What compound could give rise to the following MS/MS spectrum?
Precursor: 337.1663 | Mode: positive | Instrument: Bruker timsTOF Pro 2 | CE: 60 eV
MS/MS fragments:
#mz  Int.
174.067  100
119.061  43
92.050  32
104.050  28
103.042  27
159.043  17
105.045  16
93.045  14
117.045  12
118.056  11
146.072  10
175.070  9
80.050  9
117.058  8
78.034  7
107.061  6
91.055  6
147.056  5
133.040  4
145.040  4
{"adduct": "[M+H]+", "neutral_mass": "336.1586", "precursor_ion": "C19H21N4O2+", "fragments": "174.067 C9H8N3O+, 159.043 C10H7O2+, 146.072 C8H8N3+, 117.045 C7H5N2+, 104.050 C7H6N+, 103.042 C7H5N+, 93.045 C5H5N2+, 80.050 C5H6N+", "formula": "C19H20N4O2", "rdbe": "12", "groups": "amide, benzene ring, pyrrolidine, pyrazole", "name": "1-methyl-4-(3-phenoxypyrrolidine-1-carbonyl)-5-(1H-pyrrol-1-yl)-1H-pyrazole", "smiles": "Cn1ncc(C(=O)N2CCC(Oc3ccccc3)C2)c1-n1cccc1"}
